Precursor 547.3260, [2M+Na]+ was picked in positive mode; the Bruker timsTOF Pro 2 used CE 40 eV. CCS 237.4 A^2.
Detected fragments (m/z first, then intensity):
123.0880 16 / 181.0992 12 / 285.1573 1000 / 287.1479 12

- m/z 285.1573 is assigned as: C15H22N2NaO2+
- Which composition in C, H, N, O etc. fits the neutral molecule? C15H22N2O2
- What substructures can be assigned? amide, secondary amine, benzene ring
- Tentative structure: Cc1ccc(OCC(=O)N2CCCNCC2)c(C)c1
